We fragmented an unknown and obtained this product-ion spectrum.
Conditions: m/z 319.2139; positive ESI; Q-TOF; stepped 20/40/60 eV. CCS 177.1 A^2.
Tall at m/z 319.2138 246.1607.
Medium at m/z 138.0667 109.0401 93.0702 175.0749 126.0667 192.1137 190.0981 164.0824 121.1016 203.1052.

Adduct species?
[M+H]+
What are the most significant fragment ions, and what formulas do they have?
246.1607 C14H20N3O+, 192.1137 C10H14N3O+, 190.0981 C10H12N3O+, 164.0824 C8H10N3O+, 138.0667 C6H8N3O+, 126.0667 C5H8N3O+, 109.0401 C5H5N2O+, 93.0702 C7H9+
The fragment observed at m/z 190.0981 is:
C10H12N3O+
Loss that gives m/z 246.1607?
C3H7NO
Give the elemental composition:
C17H26N4O2
Structural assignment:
CCC(=O)NC1C2CCCN(c3nccc(OC)n3)C2C1(C)C
